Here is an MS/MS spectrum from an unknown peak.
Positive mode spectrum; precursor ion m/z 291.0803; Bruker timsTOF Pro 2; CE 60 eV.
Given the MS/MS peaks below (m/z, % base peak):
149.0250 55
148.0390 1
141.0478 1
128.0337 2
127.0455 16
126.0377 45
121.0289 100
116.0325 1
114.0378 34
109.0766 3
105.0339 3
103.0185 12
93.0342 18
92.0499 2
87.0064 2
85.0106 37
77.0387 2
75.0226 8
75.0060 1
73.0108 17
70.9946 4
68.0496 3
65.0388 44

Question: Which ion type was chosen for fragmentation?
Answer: [M+H]+
Question: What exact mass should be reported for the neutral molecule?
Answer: 290.0725
Question: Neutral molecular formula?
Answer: C14H14N2O3S
Question: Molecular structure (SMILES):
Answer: Cc1nc(C)c(CNC(=O)c2cccc(C(=O)O)c2)s1
